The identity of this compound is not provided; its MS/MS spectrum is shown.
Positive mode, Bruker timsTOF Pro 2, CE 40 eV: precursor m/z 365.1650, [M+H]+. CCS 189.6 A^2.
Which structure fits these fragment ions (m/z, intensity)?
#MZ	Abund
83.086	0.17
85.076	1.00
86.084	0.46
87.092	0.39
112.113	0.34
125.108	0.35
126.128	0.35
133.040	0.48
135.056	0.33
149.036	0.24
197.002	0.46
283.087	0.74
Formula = C17H24N4O3S
Smiles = O=c1[nH]c2ccc(S(=O)(=O)N3CCN(C4CCCCC4)CC3)cc2[nH]1
Name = 5-[(4-cyclohexylpiperazin-1-yl)sulfonyl]-2,3-dihydro-1H-1,3-benzodiazol-2-one
